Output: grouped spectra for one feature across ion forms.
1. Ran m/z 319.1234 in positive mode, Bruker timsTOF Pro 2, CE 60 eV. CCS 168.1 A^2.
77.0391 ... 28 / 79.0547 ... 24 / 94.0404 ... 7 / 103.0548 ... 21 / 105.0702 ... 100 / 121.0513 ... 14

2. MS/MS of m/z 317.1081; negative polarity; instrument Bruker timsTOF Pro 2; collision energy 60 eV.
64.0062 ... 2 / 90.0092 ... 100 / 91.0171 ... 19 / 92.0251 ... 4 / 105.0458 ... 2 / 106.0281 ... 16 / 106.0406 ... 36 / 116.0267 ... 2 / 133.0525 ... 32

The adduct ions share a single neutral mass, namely 318.1161 from 319.1234 as [M+H]+, 318.1154 from 317.1081 as [M-H]-.
Q: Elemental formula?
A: C15H18N4O2S
Q: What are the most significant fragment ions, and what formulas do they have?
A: from the [M-H]- precursor, 133.0525 C6H5N4-; 92.0251 C4H2N3-; 90.0092 C4N3-
Q: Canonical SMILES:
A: Cc1cccc(CS(=O)(=O)Nc2nn(C(C)C)cc2C#N)c1
